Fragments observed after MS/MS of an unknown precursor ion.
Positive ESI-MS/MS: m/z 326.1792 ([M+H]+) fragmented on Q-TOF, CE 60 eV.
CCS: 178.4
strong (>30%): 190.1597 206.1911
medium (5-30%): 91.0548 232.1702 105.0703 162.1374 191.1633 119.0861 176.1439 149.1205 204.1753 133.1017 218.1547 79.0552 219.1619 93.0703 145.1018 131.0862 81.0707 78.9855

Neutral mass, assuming [M+H]+: 326.1792 - 1.0073 = 325.1719 Da.
The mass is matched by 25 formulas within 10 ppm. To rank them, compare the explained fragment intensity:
C14H23N5O4 -9.5 ppm, 98%
C17H27NO3S +2.3 ppm, 96%
C17H24FNO4 +9.2 ppm, 94%
C17H25ClFN3 -0.6 ppm, 91%
The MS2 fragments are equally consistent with C17H27NO3S and with C14H23N5O4; C17H27NO3S is the formula (+2.3 ppm, RDBE 5).
Assign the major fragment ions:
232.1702 C15H22NO+, loss of C2H6O2S
218.1547 C14H20NO+, loss of C3H8O2S
206.1911 C14H24N+, loss of C3H4O3S
204.1753 C14H22N+, loss of C3H6O3S
190.1597 C13H20N+, loss of C4H8O3S
176.1439 C12H18N+, loss of C5H10O3S
133.1017 C10H13+, loss of C7H15NO3S
119.0861 C9H11+, loss of C8H17NO3S
105.0703 C8H9+, loss of C9H19NO3S
Best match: 2-methanesulfonyl-1-{spiro[adamantane-2,4'-piperidin]-1'-yl}ethan-1-one (C17H27NO3S), SMILES CS(=O)(=O)CC(=O)N1CCC2(CC1)C1CC3CC(C1)CC2C3
